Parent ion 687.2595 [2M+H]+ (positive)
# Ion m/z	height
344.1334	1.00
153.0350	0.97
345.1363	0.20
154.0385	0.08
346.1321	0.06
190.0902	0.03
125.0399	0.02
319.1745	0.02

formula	C16H22FNO4S
fragments	153.0350 C8H6FO2+
name	4-fluoro-N-(2-methanesulfonylcyclohexyl)-3-methoxy-N-methylbenzamide
smiles	COc1cc(C(=O)N(C)C2CCCCC2S(C)(=O)=O)ccc1F
instrument	Bruker timsTOF Pro 2
collision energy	stepped 20/40/60 eV
ccs	236.4
